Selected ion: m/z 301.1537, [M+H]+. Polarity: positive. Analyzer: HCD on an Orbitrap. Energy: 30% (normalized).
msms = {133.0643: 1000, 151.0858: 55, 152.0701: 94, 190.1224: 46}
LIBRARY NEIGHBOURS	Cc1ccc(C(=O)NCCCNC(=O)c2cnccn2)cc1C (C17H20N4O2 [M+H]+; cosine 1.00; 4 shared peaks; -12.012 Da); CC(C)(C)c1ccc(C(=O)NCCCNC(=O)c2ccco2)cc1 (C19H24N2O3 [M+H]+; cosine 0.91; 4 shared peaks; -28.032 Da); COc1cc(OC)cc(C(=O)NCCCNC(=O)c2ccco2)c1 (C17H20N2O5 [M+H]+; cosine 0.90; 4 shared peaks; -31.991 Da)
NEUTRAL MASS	300.1474
FORMULA	C17H20N2O3
RDBE	9
GROUPS	amide, benzene ring, furan
SMILES	Cc1ccc(C(=O)NCCCNC(=O)c2ccco2)cc1C
